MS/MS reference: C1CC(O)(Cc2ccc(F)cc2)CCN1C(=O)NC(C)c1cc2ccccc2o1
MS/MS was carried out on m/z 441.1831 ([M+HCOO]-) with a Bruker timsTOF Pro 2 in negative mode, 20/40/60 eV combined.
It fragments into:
major, above 30% of base peak: 285.1250 [C16H17N2O3-] 395.1781 [C23H24FN2O3-] 203.0827 [C11H11N2O2-]. moderate, 5-30%: 160.0770 [C10H10NO-] 215.0827 [C12H11N2O2-] 267.1136 [C16H15N2O2-] 186.0555 [C11H8NO2-] 109.0462 [C7H6F-].
Ion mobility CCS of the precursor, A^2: 209.8
